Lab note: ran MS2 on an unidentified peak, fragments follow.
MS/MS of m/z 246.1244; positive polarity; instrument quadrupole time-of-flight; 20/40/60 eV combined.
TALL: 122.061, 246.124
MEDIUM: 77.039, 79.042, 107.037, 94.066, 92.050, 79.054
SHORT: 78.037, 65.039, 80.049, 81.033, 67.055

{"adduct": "[M+H]+", "formula": "C13H15N3O2", "smiles": "COc1cccc(Cn2cnc(C)c(C)c2=O)n1", "name": "3-[(6-methoxypyridin-2-yl)methyl]-5,6-dimethyl-3,4-dihydropyrimidin-4-one"}
